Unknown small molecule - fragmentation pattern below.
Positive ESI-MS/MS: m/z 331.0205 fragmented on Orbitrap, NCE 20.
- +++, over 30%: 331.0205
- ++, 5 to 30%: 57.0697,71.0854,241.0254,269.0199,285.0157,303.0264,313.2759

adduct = [M+H]+
precursor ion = C14H7N2O8+
fragments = 303.0264 C13H7N2O7+; 285.0157 C13H5N2O6+; 269.0199 C13H5N2O5+; 241.0254 C12H5N2O4+
neutral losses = CO (carbon monoxide) to 303.0264; CH2O2 (formic acid (or H2O + CO)) to 285.0157
formula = C14H6N2O8
class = Organoheterocyclic compounds > Quinolines and derivatives > Pyrroloquinolines
groups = carboxylic acid, ketone, pyridine
smiles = c1(C(=O)O)cc2c([nH]1)-c1c(C(=O)O)cc(C(=O)O)nc1C(=O)C2=O
name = pyrroloquinoline quinone
